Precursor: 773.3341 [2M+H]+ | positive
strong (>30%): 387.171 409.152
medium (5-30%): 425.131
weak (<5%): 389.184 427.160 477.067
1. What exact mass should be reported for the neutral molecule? 386.1630
2. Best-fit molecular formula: C24H22N2O3
3. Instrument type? Bruker timsTOF Pro 2
4. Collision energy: 20 eV
5. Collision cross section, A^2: 263.3
